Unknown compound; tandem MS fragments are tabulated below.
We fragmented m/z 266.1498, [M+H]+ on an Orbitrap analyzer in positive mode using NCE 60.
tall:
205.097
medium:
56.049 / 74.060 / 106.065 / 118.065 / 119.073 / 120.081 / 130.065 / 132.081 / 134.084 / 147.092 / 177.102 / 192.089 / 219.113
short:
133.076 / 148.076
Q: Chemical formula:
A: C13H19N3O3
Q: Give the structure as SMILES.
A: NCC(O)CNc1ccc(N2CCOCC2=O)cc1
Q: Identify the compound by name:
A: 4-[4-[[(2S)-3-amino-2-hydroxypropyl]amino]phenyl]morpholin-3-one
